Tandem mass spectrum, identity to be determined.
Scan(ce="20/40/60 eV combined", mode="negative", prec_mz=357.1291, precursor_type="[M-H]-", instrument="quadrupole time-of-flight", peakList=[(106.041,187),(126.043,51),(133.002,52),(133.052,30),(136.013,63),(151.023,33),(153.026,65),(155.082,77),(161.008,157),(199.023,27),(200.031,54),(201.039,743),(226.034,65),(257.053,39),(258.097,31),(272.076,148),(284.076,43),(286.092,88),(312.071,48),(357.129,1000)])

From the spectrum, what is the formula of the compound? C14H17F3N6O2
Proposed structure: C(F)(F)(F)c1nc2nc(C)cc(C(=O)N(CC)CC(=O)NCC)n2n1
